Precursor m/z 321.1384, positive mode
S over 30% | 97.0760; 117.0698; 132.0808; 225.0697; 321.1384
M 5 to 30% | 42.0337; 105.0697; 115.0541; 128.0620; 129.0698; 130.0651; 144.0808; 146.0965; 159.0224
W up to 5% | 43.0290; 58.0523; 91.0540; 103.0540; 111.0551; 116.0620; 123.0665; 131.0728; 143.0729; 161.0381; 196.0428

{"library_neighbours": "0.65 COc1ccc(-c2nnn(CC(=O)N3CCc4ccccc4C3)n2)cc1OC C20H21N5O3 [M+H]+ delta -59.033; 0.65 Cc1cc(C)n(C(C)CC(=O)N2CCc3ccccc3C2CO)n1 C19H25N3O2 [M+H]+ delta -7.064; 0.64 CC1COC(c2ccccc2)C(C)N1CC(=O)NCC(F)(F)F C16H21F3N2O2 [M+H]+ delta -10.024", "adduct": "[M+H]+", "candidate_formulas": "C13H14F2N8 (+0.5 ppm), C23H16N2 (-0.7 ppm), C15H20N4O2S (+1.3 ppm); 22 CHNOPSFCl formulas within 5 ppm", "formula": "C15H20N4O2S", "smiles": "Cc1nn(C)cc1S(=O)(=O)NCC1Cc2ccccc2CN1", "instrument": "Orbitrap ID-X", "collision_energy": "merged NCE 15/20/60"}
